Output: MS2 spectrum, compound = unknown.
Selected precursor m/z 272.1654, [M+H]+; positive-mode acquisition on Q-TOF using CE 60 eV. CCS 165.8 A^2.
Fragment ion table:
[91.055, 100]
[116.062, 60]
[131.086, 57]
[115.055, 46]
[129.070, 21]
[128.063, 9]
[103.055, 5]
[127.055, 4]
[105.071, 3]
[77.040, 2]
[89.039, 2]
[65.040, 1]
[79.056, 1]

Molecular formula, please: C17H21NO2
Output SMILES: O=C(O)C1CC2CCC1N2Cc1ccc2c(c1)CCC2
